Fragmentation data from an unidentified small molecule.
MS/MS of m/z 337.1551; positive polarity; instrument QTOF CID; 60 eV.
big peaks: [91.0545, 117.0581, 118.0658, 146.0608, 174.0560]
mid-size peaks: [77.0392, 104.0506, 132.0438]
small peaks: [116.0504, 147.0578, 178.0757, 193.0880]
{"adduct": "[M+H]+", "neutral_mass": "336.1474", "precursor_ion": "C20H21N2O3+", "fragments": "174.0560 C10H8NO2+, 146.0608 C9H8NO+, 118.0658 C8H8N+", "diagnostic_ions": "91.0545 = benzyl/tropylium, 77.0392 = phenyl", "formula": "C20H20N2O3", "rdbe": "12", "groups": "amide, lactam, benzene ring, morpholine", "name": "6-(2-phenylmorpholine-4-carbonyl)-1,2,3,4-tetrahydroquinolin-2-one", "smiles": "O=C1CCc2cc(C(=O)N3CCOC(c4ccccc4)C3)ccc2N1"}
